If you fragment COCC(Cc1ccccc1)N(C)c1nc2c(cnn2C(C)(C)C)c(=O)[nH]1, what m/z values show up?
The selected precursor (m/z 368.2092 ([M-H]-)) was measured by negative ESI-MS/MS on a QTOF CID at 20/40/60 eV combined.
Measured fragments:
faint (below 5%): 134.023 149.034 162.042 | moderate (5-30%): 133.015 163.050 336.182 368.209 | intense (above 30% of base peak): 164.058 220.121
CCS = 206.4
